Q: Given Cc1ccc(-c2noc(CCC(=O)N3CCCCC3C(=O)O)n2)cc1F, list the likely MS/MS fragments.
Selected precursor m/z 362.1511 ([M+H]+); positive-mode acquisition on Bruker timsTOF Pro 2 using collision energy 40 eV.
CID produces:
strong (>30%): 84.0813 [C5H10N+] 130.0867 [C6H12NO2+] 151.0671 [C8H8FN2+] 162.0718 205.0779 [C11H10FN2O+]
medium (5-30%): 138.0918 [C8H12NO+] 184.0971 [C9H14NO3+] 212.0923
Ion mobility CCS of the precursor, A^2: 185.4
